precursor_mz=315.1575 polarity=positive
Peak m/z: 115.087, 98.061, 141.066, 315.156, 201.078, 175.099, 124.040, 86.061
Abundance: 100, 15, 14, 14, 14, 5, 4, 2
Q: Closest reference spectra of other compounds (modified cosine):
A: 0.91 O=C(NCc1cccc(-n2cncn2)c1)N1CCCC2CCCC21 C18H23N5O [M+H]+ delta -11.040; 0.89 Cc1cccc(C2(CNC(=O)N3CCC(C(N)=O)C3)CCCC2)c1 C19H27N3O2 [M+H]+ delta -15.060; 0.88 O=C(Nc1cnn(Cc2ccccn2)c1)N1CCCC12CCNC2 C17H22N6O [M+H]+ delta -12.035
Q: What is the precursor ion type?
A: [M+H]+
Q: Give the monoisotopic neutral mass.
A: 314.1491
Q: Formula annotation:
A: C15H18N6O2
Q: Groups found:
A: amide; urea; pyridine; pyrrolidine; pyrazole
Q: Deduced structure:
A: NC(=O)C1CCN(C(=O)NCc2ccnc(-n3cccn3)c2)C1
Q: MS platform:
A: Bruker timsTOF Pro 2
Q: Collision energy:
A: 20 eV
Q: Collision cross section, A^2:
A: 169.8
